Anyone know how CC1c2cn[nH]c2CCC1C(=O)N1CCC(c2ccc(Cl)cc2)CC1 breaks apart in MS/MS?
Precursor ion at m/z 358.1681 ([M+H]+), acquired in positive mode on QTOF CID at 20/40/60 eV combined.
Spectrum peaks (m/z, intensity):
81.0455 [42] / 125.0162 [88]
135.0926 [221] / 144.0939 [39]
163.0876 [126] / 179.0632 [46]
196.0896 [137] / 358.1695 [1000]
